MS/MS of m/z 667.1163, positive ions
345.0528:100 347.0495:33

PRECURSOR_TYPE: [2M+Na]+. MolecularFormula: C14H12ClFN4O2. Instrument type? Bruker timsTOF Pro 2. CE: 20/40/60 eV combined. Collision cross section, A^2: 236.9.
